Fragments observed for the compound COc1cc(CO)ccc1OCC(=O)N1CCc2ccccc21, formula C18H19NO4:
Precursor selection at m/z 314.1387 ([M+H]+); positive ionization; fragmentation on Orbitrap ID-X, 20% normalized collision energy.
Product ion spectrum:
pic 118.0650 / 159
pic 119.0729 / 44
pic 120.0807 / 119
pic 132.0807 / 531
pic 137.0597 / 252
pic 146.0600 / 61
pic 160.0757 / 552
pic 161.0836 / 999
pic 167.0703 / 109
pic 177.0548 / 357
pic 224.1073 / 68
pic 252.1021 / 105
pic 264.1027 / 29
pic 284.1289 / 128
pic 296.1287 / 285
pic 314.1391 / 643
